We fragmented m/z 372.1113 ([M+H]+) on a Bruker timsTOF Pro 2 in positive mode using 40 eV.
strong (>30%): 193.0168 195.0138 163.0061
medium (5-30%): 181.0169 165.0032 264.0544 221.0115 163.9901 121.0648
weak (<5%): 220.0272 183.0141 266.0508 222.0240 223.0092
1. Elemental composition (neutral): C19H18ClN3O3
2. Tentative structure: Cc1cccc(OCCNC(=O)Cn2cnc3ccc(Cl)cc3c2=O)c1
